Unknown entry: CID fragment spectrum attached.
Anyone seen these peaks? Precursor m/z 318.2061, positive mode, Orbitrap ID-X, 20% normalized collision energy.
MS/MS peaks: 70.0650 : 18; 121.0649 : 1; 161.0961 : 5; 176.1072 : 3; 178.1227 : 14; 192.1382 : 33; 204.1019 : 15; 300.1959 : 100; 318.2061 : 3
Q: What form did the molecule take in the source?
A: [M+H]+
Q: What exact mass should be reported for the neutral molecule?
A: 317.1991
Q: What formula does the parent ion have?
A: C19H28NO3+
Q: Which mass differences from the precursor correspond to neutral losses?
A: H2O (water) to 300.1959
Q: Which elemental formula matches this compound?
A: C19H27NO3
Q: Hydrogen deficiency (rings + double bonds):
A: 7
Q: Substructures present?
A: amide, alcohol, methoxy, benzene ring, pyrrolidine
Q: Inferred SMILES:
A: COc1ccccc1C1CCCN1C(=O)CC1(O)CCCCC1
